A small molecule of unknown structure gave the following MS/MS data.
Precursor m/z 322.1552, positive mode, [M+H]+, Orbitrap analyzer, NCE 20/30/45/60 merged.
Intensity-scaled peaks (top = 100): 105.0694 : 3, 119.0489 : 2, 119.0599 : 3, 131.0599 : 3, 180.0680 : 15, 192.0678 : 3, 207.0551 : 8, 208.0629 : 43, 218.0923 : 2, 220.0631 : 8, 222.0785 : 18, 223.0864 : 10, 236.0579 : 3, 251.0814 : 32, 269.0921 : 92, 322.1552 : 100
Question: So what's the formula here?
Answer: C19H19N3O2
Question: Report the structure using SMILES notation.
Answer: COc1ccc(-c2c(C(=O)N3CCCC3)nc3ccccn23)cc1
Question: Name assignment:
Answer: 1-[3-(4-METHOXYPHENYL)IMIDAZO[1,2-A]PYRIDINE-2-CARBONYL]PYRROLIDINE
